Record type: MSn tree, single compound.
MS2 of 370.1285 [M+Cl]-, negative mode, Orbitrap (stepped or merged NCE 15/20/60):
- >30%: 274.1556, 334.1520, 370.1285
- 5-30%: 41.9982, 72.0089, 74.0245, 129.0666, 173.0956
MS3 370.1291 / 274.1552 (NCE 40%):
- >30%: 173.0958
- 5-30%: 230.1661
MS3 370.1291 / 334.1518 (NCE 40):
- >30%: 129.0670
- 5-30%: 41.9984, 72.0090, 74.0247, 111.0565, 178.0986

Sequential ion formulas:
C15H21ClN5O4-, minus ClH gives C15H20N5O4-
State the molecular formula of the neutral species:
C15H21N5O4
Candidate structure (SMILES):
NC(=O)C1CN(C(=O)Nc2ccc(N3CCOCC3)nc2)CCO1
